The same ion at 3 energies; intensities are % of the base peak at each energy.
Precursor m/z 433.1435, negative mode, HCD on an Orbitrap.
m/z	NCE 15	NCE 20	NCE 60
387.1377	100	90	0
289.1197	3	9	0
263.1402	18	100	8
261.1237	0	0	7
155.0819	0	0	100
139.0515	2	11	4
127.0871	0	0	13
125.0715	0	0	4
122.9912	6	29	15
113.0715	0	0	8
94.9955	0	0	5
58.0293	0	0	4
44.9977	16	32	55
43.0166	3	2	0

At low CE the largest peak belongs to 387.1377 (C20H23N2O4S-); by high CE, 155.0819 (C7H11N2O2-) is largest.
- So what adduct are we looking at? [M+HCOO]-
- Give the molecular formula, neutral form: C20H24N2O4S
- Enter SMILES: COc1ccc(C(O)CNC(=O)C2CCCN2C(=O)Cc2cccs2)cc1
